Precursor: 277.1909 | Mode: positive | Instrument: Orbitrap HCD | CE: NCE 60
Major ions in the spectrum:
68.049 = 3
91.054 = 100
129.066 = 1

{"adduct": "[M+H]+", "formula": "C16H24N2O2", "groups": "tertiary amine, carbamate, benzene ring, pyrrolidine", "smiles": "CC(C)(C)OC(=O)NC1CCN(Cc2ccccc2)C1"}
